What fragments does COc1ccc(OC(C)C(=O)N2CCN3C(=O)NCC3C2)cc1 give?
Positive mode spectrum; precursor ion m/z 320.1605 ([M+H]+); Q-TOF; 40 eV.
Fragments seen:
30-100%: 142.0980 [C6H12N3O+]; 110.0478 [C5H6N2O+]; 124.0520 [C5H6N3O+]; 140.0823 [C6H10N3O+]; 151.0760 [C9H11O2+]; 111.0552 [C5H7N2O+] | 5-30%: 119.0495 [C8H7O+]; 99.0553 [C4H7N2O+]; 109.0289 [C6H5O2+]; 85.0397 [C3H5N2O+]; 114.0915 [C6H12NO+]; 98.0473 [C4H6N2O+]; 91.0544 [C7H7+]; 97.0393 [C4H5N2O+]; 136.0523 [C6H6N3O+]; 123.0804 [C8H11O+]
